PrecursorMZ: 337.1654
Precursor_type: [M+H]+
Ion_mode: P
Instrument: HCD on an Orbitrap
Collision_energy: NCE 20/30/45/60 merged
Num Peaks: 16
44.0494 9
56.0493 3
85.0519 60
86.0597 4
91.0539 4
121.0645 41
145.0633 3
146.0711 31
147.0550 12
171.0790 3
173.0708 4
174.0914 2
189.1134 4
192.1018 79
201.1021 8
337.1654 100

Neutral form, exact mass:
336.1586
Formula, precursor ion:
C19H21N4O2+
Major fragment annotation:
192.1018 C11H14NO2+, 189.1134 C10H13N4+, 146.0711 C8H8N3+, 145.0633 C8H7N3+, 121.0645 C8H9O+, 91.0539 C7H7+, 86.0597 C4H8NO+, 44.0494 C2H6N+
Can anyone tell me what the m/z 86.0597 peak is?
C4H8NO+
Which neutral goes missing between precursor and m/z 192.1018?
C8H7N3
Elemental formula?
C19H20N4O2
Q: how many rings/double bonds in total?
12
Which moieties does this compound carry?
amide; benzene ring; pyridine; pyrazole
Please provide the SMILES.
Cc1ccccc1OCC(=O)NCCn1ccc(-c2ccccn2)n1
